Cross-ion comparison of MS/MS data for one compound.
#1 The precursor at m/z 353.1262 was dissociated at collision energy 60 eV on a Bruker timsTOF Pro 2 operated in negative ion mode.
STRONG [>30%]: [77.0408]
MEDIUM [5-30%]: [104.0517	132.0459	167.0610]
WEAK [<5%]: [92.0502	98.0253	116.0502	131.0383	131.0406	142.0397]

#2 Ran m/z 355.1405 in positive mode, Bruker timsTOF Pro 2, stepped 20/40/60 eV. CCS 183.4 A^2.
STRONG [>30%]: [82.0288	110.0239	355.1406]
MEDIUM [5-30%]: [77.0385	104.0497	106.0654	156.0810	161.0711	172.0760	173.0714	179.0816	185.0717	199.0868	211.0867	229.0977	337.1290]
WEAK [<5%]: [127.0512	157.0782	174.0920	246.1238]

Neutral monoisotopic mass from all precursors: 354.1335 from 353.1262 as [M-H]-, 354.1332 from 355.1405 as [M+H]+.
Question: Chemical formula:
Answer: C18H18N4O4
Question: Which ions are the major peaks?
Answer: from the [M-H]- precursor, 167.0610 C11H7N2-; 98.0253 C4H4NO2-; 77.0408 C6H5-
Question: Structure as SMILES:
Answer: Cc1nocc1C(=O)NC1COCC1Oc1cnn(-c2ccccc2)c1
